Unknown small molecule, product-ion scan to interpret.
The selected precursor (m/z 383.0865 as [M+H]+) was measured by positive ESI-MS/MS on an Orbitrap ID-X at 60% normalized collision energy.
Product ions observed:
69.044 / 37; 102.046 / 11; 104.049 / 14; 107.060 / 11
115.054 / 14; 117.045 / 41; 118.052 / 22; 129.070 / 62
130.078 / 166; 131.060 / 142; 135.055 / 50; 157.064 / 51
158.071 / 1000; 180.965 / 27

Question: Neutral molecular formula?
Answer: C19H19BrN4
Question: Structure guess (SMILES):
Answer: Brc1cccc(C2(CNC(c3cccnc3)c3ncc[nH]3)CC2)c1
Question: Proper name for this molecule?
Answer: {[1-(3-bromophenyl)cyclopropyl]methyl}[(1H-imidazol-2-yl)(pyridin-3-yl)methyl]amine
